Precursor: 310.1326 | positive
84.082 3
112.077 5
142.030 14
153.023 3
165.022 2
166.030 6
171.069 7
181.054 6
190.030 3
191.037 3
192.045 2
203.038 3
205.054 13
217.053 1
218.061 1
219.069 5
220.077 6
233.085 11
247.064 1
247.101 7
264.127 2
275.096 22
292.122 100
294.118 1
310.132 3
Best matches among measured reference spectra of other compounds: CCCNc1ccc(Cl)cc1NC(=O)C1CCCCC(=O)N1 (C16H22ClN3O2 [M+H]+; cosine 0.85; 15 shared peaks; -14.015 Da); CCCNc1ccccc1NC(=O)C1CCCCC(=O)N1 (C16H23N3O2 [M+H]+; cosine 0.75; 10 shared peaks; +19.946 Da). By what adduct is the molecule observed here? [M+H]+. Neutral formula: C15H20ClN3O2. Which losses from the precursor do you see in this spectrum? H2O (water) to 292.122. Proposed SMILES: CCNc1ccc(Cl)cc1NC(=O)C1CCCCC(=O)N1. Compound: N-[5-chloro-2-(ethylamino)phenyl]-7-oxoazepane-2-carboxamide. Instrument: Bruker timsTOF Pro 2. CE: stepped 20/40/60 eV. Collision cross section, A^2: 174.7.
